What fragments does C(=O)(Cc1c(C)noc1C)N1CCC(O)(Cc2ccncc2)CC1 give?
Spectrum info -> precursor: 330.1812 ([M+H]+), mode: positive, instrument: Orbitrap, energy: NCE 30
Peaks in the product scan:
Dominant (>30%): [94.065]
Intermediate (5-30%): [175.123 312.171 330.182]
Minor (<5%): [110.060 146.096 158.096 237.123]
